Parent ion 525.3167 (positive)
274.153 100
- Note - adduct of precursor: [2M+Na]+
- Elemental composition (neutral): C13H21N3O2
- Which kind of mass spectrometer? Bruker timsTOF Pro 2
- CE: 20 eV
- CCS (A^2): 239.9
